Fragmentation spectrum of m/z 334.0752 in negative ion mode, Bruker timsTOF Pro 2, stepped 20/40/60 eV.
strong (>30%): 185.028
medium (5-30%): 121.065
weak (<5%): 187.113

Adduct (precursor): [M-H]-. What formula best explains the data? C16H17NO5S. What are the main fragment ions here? 185.028 C8H9O3S-, 121.065 C8H9O-. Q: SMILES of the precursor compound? COc1ccc(C)cc1S(=O)(=O)NC(C(=O)O)c1ccccc1.
